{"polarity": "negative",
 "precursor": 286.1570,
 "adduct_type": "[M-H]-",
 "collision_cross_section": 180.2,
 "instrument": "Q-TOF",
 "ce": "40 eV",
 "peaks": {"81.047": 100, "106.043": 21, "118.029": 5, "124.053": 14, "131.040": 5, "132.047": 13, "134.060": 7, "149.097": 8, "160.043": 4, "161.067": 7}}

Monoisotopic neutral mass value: 287.1634. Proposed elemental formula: C16H21N3O2. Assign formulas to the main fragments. 149.097 C10H13O-, 132.047 C8H6NO-, 124.053 C5H6N3O-, 106.043 C5H4N3-, 81.047 C4H5N2-. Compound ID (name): 1-methyl-N-[(2-methyl-4-propoxyphenyl)methyl]-1H-pyrazole-5-carboxamide. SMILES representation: c1cc(OCCC)cc(C)c1CNC(=O)c1ccnn1C.
